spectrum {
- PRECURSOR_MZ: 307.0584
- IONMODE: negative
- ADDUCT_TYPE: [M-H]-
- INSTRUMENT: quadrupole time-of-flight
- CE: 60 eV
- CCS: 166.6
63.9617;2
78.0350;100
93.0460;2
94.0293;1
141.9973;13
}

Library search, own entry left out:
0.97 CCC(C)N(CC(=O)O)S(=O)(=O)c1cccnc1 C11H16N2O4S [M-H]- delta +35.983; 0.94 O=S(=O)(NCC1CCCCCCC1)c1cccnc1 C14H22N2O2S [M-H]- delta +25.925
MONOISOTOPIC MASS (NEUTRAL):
308.0653
Which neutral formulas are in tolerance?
C14H13F5S (-0.4 ppm), C14H16N2O2S2 (+1.2 ppm), C10H19ClF2O4S (-1.3 ppm), C9H17ClF3N2O2P (-3.7 ppm), C12H15F3N2S2 (+9.1 ppm); 77 CHNOPSFCl formulas within 10 ppm
Write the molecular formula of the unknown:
C14H16N2O2S2
Substructures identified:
sulfonamide, thioether, benzene ring, pyridine
Please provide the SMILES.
CSCC(NS(=O)(=O)c1cccnc1)c1ccccc1
Annotated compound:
N-[2-(methylsulfanyl)-1-phenylethyl]pyridine-3-sulfonamide
